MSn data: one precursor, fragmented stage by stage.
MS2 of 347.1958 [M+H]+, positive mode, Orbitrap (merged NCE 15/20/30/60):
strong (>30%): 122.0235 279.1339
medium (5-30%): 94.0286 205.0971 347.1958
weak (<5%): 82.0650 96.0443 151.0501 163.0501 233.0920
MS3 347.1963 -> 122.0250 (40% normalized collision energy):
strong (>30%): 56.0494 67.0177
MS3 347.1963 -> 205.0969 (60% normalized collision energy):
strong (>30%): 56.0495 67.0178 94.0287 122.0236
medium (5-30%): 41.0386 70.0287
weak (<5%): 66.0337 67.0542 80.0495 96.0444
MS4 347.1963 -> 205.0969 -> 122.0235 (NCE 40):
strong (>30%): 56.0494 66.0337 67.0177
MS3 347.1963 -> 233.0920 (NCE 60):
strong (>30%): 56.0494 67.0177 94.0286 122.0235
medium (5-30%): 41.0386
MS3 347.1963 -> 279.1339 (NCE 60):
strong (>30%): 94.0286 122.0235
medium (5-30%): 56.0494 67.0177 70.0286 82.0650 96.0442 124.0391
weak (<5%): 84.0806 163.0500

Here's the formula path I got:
C19H27N2O4+ -(C8H14O2)-> C11H13N2O2+ -(C5H9N)-> C6H4NO2+
C19H27N2O4+ -(C7H14O)-> C12H13N2O3+
C19H27N2O4+ -(C5H8)-> C14H19N2O4+
- Elemental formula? C19H26N2O4
- Inferred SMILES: CCOC(=O)C1CCN(C(=O)c2ccnc(OC3CCCC3)c2)CC1
